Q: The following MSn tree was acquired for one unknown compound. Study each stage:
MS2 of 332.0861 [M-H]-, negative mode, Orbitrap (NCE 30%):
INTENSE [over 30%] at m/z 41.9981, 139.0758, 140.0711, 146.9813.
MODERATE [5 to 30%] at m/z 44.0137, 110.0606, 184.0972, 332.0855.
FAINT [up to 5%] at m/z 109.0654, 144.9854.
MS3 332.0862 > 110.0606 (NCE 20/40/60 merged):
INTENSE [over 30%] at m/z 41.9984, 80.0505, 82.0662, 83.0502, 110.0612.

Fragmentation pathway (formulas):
C15H17ClF2NO3- -(C9H9ClF2O2)-> C6H8NO-
Determine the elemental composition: C15H18ClF2NO3
Which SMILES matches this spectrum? C1CC(C(CCO)NC(=O)c2cc(F)c(F)cc2Cl)CCO1
